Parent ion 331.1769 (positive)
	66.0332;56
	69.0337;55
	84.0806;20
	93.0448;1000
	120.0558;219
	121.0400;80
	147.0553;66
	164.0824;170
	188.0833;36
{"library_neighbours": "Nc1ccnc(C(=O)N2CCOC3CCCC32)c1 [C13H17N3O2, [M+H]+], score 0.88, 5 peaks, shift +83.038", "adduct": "[M+H]+", "neutral_mass": "330.1692", "candidate_formulas": "C10H22N10OS (-0.8 ppm), C17H22N4O3 (+1.3 ppm), C12H25F3N4OS (-1.5 ppm), C12H28FN2O5P (-7.2 ppm), C15H21F3N4O (+8.7 ppm); 39 CHNOPSFCl formulas within 10 ppm", "formula": "C17H22N4O3", "smiles": "CC(=O)Nc1cccc(C(=O)N2CCN(C(=O)C3CC3)C(C)C2)n1", "name": "N-{6-[(3R)-4-cyclopropanecarbonyl-3-methylpiperazine-1-carbonyl]pyridin-2-yl}acetamide", "instrument": "Bruker timsTOF Pro 2", "collision_energy": "60 eV", "ccs": "173.2"}
